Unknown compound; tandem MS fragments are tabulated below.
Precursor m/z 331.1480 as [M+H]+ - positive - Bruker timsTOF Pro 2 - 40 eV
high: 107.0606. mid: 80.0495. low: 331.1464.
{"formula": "C18H22N2O2S", "name": "4-cyclohexyl-N-[(pyridin-4-yl)methyl]benzene-1-sulfonamide", "smiles": "O=S(=O)(NCc1ccncc1)c1ccc(C2CCCCC2)cc1"}
